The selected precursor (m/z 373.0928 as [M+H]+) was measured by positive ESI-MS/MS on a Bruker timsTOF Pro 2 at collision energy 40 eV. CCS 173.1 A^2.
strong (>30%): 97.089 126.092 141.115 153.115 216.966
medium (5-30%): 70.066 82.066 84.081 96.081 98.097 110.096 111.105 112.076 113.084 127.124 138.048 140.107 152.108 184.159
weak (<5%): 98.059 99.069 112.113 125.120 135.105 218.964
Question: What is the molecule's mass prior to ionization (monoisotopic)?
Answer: 372.0849
Question: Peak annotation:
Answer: 216.966 C8H7BrFO+; 153.115 C9H15NO+; 141.115 C8H15NO+; 126.092 C7H12NO+; 97.089 C6H11N+
Question: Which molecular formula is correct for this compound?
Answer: C16H22BrFN2O2
Question: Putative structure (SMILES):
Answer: CNCC1CCCN(C(=O)C(C)Oc2ccc(F)cc2Br)C1
Question: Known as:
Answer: 2-(2-bromo-4-fluorophenoxy)-1-{3-[(methylamino)methyl]piperidin-1-yl}propan-1-one
